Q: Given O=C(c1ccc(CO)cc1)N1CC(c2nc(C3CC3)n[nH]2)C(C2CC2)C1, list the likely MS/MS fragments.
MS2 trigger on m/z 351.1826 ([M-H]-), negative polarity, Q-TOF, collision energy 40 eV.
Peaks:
121.064 0.17
122.072 0.02 C6H8N3-
134.071 0.06 C7H8N3-
147.081 0.10
172.088 0.22 C10H10N3-
186.103 0.21 C11H12N3-
188.119 1.00 C11H14N3-
200.119 0.06 C12H14N3-
217.147 0.05 C12H17N4-
321.175 0.03
351.181 0.59 C20H23N4O2-
